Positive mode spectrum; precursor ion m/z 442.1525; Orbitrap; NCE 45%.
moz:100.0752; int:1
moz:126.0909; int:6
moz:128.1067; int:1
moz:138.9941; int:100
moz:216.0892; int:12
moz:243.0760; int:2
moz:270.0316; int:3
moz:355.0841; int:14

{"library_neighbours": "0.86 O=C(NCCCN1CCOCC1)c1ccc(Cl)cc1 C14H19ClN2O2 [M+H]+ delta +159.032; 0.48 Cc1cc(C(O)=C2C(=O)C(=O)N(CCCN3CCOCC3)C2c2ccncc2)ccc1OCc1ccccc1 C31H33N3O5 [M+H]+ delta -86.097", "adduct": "[M+H]+", "neutral_mass": "441.1455", "formula": "C23H24ClN3O4", "precursor_ion": "C23H25ClN3O4+", "fragments": "355.0841 C19H16ClN2O3+; 126.0909 C7H12NO+", "groups": "lactam, ketone, tertiary amine, benzene ring, pyridine, morpholine, aryl chloride", "smiles": "O=C1C(=O)N(CCCN2CCOCC2)C(c2cccnc2)C1=C(O)c1ccc(Cl)cc1"}
